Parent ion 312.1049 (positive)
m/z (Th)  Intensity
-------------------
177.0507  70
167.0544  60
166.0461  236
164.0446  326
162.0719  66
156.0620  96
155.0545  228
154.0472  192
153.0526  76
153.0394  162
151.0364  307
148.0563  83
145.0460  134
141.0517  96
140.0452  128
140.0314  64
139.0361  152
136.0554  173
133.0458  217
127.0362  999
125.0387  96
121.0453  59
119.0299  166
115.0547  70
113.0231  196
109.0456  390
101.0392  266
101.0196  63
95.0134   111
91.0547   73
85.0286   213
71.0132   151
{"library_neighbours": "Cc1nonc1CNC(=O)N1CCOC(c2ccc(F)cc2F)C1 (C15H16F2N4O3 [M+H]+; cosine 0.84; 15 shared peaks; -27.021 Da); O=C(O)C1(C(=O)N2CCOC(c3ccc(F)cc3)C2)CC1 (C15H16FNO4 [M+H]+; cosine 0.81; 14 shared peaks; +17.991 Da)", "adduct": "[M+H]+", "neutral_mass": "311.0969", "formula": "C15H15F2NO4", "fragments": "166.0461 C9H6F2N+, 164.0446 C10H6F2+, 155.0545 C8H7F2N+, 151.0364 C9H5F2+, 127.0362 C7H5F2+", "name": "2-[2-(3,4-difluorophenyl)morpholine-4-carbonyl]cyclopropane-1-carboxylic acid", "smiles": "O=C(O)C1CC1C(=O)N1CCOC(c2ccc(F)c(F)c2)C1", "instrument": "Bruker timsTOF Pro 2", "collision_energy": "60 eV", "ccs": "172.9"}
